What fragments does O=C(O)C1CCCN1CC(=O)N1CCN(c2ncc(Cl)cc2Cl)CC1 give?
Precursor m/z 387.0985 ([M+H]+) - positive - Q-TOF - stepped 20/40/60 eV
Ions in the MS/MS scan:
Mass      int %     ion
128.071   100       C6H10NO2+
387.099   68        C16H21Cl2N4O3+
100.076   60        C5H10NO+
341.094   42        C15H19Cl2N4O+
70.066    15        C4H8N+
82.066    12        C5H8N+
232.041   11        C9H12Cl2N3+
84.082    10        C5H10N+
110.061   7         C6H8NO+
188.999   7         C7H7Cl2N2+
